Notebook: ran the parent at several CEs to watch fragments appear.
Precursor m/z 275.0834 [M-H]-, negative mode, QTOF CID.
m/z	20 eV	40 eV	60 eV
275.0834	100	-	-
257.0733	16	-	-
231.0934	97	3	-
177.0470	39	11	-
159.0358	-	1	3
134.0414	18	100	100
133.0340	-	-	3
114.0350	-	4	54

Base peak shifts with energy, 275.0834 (C14H12FN2O3-) first, then 134.0414 (C8H5FN-) at the top of the ramp.
- Neutral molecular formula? C14H13FN2O3
- Structure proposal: O=C(O)C1CCN(C(=O)c2cc3cc(F)ccc3[nH]2)C1
